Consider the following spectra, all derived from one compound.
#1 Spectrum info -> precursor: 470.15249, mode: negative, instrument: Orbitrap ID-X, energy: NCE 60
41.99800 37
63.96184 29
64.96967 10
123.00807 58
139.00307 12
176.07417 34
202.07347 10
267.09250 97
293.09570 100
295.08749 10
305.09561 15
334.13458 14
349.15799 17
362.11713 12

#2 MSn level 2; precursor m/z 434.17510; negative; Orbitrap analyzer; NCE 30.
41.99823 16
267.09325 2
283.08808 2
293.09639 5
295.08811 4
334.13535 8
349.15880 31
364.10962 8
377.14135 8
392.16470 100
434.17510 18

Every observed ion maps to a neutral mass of 435.1831 from 470.15249 as [M+Cl]-; 435.1824 from 434.17510 as [M-H]-.
Molecular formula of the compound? C21H29N3O5S. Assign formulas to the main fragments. from the [M-H]- precursor, 392.16470 C19H26N3O4S-, 364.10962 C17H20N2O5S-, 349.15880 C18H25N2O3S-, 334.13535 C17H22N2O3S-, 41.99823 CNO-. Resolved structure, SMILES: CCc1noc(NC(C)=O)c1-c1ccc(OC)c(S(=O)(=O)NC2CCCCCC2)c1. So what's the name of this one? N-{4-[3-(CYCLOHEPTYLSULFAMOYL)-4-METHOXYPHENYL]-3-ETHYL-1,2-OXAZOL-5-YL}ACETAMIDE.
